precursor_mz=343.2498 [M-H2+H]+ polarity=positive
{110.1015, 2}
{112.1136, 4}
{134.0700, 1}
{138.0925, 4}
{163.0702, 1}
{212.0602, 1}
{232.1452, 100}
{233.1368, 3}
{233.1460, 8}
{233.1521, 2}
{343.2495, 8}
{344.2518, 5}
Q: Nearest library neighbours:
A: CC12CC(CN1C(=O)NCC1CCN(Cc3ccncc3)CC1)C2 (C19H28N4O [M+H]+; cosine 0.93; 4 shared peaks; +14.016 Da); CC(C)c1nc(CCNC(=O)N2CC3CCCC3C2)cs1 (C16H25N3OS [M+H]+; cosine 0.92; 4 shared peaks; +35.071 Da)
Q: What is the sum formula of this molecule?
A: C20H32N4O
Q: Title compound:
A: 2-(3,3-dimethylpyrrolidin-1-yl)-N-{2-[1-(pyridin-4-yl)piperidin-4-yl]ethyl}acetamide
Q: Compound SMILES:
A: CC1(C)CCN(CC(=O)NCCC2CCN(c3ccncc3)CC2)C1
Q: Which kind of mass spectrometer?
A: Bruker timsTOF Pro 2
Q: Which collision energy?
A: 40 eV
Q: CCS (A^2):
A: 187.2
